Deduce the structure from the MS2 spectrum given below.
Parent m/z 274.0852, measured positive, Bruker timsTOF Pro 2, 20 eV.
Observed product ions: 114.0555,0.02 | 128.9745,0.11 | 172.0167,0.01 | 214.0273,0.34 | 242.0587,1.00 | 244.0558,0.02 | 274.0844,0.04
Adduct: [M+H]+
Neutral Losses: CH4O (methanol) to 242.0587
Formula: C12H16ClNO4
Smiles: COCCC1COCCN1C(=O)c1ccc(Cl)o1
